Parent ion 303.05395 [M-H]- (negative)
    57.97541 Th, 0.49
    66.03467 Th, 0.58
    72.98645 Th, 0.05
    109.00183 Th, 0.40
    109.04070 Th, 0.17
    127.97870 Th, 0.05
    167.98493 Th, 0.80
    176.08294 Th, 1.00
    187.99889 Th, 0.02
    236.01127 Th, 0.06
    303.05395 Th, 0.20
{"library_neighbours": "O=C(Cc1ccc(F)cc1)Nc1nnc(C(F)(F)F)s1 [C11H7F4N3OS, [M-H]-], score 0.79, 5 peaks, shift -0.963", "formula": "C11H11F3N4OS", "smiles": "O=C(CCCn1cccc1)Nc1nnc(C(F)(F)F)s1", "name": "4-(1H-pyrrol-1-yl)-N-[5-(trifluoromethyl)-1,3,4-thiadiazol-2-yl]butanamide", "instrument": "Orbitrap ID-X", "collision_energy": "NCE 45%"}
